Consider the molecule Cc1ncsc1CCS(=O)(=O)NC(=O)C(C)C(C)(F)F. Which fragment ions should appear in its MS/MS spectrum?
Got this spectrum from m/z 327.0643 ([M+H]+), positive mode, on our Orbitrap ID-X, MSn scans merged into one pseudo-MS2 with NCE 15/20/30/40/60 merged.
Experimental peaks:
55.0541 (2, C4H7+), 65.0384 (9), 70.9949 (2), 99.0260 (8), 112.0214 (3, C5H6NS+), 113.0292 (29, C5H7NS+), 114.0370 (10, C5H8NS+), 126.0369 (54, C6H8NS+), 127.0447 (14, C6H9NS+), 142.0319 (76), 189.9990 (51, C6H8NO2S2+), 207.0257 (2, C6H11N2O2S2+), 208.0097 (5), 233.0049 (3, C7H9N2O3S2+), 327.0640 (100, C11H17F2N2O3S2+)
